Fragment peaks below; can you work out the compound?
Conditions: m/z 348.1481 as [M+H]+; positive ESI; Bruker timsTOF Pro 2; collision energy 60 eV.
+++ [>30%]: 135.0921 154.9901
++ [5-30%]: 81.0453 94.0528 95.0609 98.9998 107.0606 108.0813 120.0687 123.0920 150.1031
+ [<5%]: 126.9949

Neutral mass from [M+H]+: 348.1481 - 1.0073 = 347.1408 Da.
Within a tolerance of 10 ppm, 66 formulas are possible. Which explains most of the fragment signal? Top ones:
C11H22ClN9S +0.2 ppm, 100%
C13H19F2N5O4 +0.9 ppm, 100%
C18H22ClN3O2 +2.2 ppm, 100%
C17H22N3O3P +2.7 ppm, 100%
C13H23Cl2N7 +4.7 ppm, 100%
Fragment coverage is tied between C18H22ClN3O2 and C13H23Cl2N7; the assignment is C18H22ClN3O2 (+2.2 ppm, RDBE 9).
Top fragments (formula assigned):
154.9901 C7H4ClO2+, loss of C11H19N3
150.1031 C8H12N3+, loss of C10H11ClO2
135.0921 C8H11N2+, loss of C10H12ClNO2
123.0920 C7H11N2+, loss of C11H12ClNO2
120.0687 C7H8N2+, loss of C11H15ClNO2
107.0606 C6H7N2+, loss of C12H16ClNO2
98.9998 C5H4Cl+, loss of C13H19N3O2
95.0609 C5H7N2+, loss of C13H16ClNO2
94.0528 C5H6N2+, loss of C13H17ClNO2
Bond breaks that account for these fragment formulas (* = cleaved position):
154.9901 *Oc1cccc(C(*)=O)c1Cl
150.1031 *NCc1cnc2n1CCCC2
135.0921 *Cc1cnc2n1CCCC2
123.0920 *c1cnc2n1CCCC2
Answer: C18H22ClN3O2, n12c(CNC(=O)c3cccc(OC(C)C)c3Cl)cnc1CCCC2
